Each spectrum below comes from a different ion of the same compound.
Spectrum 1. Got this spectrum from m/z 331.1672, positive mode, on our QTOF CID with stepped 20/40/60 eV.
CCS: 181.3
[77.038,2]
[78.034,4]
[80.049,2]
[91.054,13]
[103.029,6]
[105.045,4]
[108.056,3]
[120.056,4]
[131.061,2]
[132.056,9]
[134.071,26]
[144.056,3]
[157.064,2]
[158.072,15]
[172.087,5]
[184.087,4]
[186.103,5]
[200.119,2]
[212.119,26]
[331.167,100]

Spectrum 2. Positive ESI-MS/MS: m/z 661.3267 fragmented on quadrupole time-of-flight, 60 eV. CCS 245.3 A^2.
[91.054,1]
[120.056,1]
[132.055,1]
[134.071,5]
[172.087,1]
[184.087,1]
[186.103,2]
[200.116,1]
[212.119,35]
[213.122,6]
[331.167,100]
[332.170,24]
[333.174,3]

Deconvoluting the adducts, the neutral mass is 330.1599 from 331.1672 as [M+H]+; 330.1597 from 661.3267 as [2M+H]+.
{"formula": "C19H18N6", "fragments": "from the [M+H]+ precursor, 212.119 C13H14N3+, 158.072 C9H8N3+, 134.071 C7H8N3+, 132.056 C7H6N3+, 91.054 C7H7+", "smiles": "N#Cc1cccnc1NC1CCc2nnc(Cc3ccccc3)n2C1"}
